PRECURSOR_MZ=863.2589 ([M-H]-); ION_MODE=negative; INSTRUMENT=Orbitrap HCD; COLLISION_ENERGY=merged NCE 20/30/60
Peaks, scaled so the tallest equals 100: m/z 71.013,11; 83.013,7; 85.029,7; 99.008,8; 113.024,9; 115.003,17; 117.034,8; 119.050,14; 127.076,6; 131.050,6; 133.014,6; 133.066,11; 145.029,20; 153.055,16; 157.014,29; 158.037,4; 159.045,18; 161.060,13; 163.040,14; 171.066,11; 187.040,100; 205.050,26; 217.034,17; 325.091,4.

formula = C40H48O21
precursor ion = C40H47O21-
fragments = 205.050 C11H9O4-, 187.040 C11H7O3-, 145.029 C9H5O2-
groups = carboxylic acid; ester; lactone; phenol; alcohol; glycoside; benzene ring
smiles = CC(C)CC1(C(=O)OCc2ccc(OC3OC(CO)C(O)C(O)C3O)cc2)CC(=O)OC(C(=O)O)CC(=O)OCC2OC(O1)C(OC(=O)C=Cc1ccc(O)cc1)C(O)C2O
